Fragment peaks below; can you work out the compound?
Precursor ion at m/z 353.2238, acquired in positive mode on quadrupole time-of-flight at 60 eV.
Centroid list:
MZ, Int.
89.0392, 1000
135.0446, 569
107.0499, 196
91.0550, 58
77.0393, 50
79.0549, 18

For [M+H]+ the neutral molecule weighs 353.2238 - 1.0073 = 352.2165.
Entry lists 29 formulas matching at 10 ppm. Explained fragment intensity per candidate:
C20H33O3P -0.6 ppm, 100%
C21H33ClO2 -1.1 ppm, 100%
C22H28N2O2 +4.1 ppm, 100%
While C22H28N2O2 and C20H33O3P explain an equal share of the peaks, the assignment goes to C22H28N2O2 (+4.1 ppm, RDBE 10).
Proposed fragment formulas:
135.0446 C8H7O2+, loss of C14H22N2
107.0499 C7H7O+, loss of C15H22N2O
91.0550 C7H7+, loss of C15H22N2O2; benzyl/tropylium
89.0392 C7H5+, loss of C15H24N2O2
77.0393 C6H5+, loss of C16H24N2O2; phenyl
Best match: C1CN(CCCc2ccccc2)CCCN1C(=O)c1cccc(CO)c1 [C22H28N2O2]
